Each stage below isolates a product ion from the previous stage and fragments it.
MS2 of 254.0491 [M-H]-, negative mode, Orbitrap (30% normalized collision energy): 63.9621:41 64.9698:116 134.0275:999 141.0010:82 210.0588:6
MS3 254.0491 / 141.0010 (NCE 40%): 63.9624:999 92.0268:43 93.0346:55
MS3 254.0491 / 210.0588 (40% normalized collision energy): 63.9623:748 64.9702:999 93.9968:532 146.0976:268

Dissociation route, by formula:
C11H12NO4S-, minus C5H7NO2 gives C6H5O2S-
C11H12NO4S-, minus CO2 gives C10H12NO2S-
Formula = C11H13NO4S
Smiles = C=CCN(C)S(=O)(=O)c1cccc(C(=O)O)c1
